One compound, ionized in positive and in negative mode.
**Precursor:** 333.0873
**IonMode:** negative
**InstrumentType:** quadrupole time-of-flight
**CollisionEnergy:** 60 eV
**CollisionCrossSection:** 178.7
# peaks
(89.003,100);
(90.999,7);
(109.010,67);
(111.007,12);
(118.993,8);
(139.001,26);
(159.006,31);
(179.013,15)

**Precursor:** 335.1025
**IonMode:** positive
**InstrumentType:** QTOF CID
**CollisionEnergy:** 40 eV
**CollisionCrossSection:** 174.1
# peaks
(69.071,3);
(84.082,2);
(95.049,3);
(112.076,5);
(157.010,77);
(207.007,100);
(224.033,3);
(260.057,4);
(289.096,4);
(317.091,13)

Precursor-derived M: 334.0946 from 333.0873 as [M-H]-, 334.0952 from 335.1025 as [M+H]+.
formula: C14H14F4N2O3
fragments: from the [M+H]+ precursor, 317.091 C14H13F4N2O2+, 289.096 C13H13F4N2O+, 260.057 C11H8F4N2O+, 207.007 C8H3F4O2+, 112.076 C6H10NO+
name: 4-(difluoromethoxy)-2,6-difluoro-N-{[(2R)-6-oxopiperidin-2-yl]methyl}benzamide
smiles: FC(F)Oc1cc(F)c(C(=O)NCC2CCCC(=O)N2)c(F)c1
